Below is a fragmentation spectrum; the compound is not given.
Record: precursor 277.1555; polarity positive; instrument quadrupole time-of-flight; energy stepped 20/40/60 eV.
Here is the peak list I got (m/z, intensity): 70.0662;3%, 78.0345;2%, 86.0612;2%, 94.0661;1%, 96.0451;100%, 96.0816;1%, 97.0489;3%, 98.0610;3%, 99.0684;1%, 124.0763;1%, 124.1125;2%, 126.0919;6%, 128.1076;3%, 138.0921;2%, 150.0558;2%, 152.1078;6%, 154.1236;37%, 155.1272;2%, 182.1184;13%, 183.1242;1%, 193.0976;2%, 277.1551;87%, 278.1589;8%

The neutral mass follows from [M+H]+ as 277.1555 - 1.0073 = 276.1482 Da.
Formula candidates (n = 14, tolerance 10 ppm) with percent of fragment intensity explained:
C12H21FN2O4 -1.1 ppm, 86%
C15H20N2O3 +3.0 ppm, 88%
C10H21ClN6O +6.1 ppm, 81%
C9H21N6O2P +6.7 ppm, 87%
C12H24N2O3S -9.2 ppm, 86%
Looks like C15H20N2O3 is the answer: fragments fit, +3.0 ppm, RDBE 7.
Sub-formulas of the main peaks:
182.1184 C10H16NO2+, loss of C5H5NO
154.1236 C9H16NO+, loss of C6H5NO2
152.1078 C9H14NO+, loss of C6H7NO2
126.0919 C7H12NO+, loss of C8H9NO2
96.0451 C5H6NO+, loss of C10H15NO2
Bond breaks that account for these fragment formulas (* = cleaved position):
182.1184 *C(C)C(=O)N1CCOCC1C1CC1
126.0919 *N1CCOCC1C1CC1
96.0451 *Oc1cccnc1
The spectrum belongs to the C15H20N2O3 compound CC(Oc1cccnc1)C(=O)N1CCOCC1C1CC1.
